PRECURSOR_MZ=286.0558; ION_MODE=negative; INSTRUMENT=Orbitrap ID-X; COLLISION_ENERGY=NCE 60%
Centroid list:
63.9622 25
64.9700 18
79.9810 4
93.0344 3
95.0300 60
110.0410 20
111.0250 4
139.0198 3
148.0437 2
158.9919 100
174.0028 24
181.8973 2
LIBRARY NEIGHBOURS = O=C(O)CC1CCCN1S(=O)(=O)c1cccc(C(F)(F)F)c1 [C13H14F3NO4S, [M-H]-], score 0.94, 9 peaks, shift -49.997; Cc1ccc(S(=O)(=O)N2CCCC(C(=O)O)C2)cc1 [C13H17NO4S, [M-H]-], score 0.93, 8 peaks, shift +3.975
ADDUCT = [M-H]-
NEUTRAL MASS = 287.0628
FORMULA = C12H14FNO4S
FRAGMENTS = 174.0028 C6H5FNO2S-, 158.9919 C6H4FO2S-, 95.0300 C6H4F-, 64.9700 HO2S-, 63.9622 O2S-
GROUPS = carboxylic acid, sulfonamide, benzene ring, piperidine, aryl fluoride
SMILES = O=C(O)C1CCN(S(=O)(=O)c2ccc(F)cc2)CC1
